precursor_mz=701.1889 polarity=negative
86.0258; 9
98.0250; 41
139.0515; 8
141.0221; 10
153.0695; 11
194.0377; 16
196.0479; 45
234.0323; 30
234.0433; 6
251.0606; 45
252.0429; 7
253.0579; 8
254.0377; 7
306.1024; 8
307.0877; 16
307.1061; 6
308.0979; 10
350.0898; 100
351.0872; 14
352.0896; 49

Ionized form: [2M-H]-. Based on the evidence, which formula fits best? C16H18ClN3O4. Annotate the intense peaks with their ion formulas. 234.0323 C12H9ClNO2-; 194.0377 C10H9ClNO-; 139.0515 C6H7N2O2-; 98.0250 C4H4NO2-; 86.0258 C3H4NO2-. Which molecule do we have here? 2-(3-chlorophenyl)-1-methyl-5-oxo-N-[(2-oxo-1,3-oxazolidin-4-yl)methyl]pyrrolidine-3-carboxamide. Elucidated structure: CN1C(=O)CC(C(=O)NCC2COC(=O)N2)C1c1cccc(Cl)c1. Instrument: Bruker timsTOF Pro 2. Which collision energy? 60 eV. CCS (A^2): 251.9.
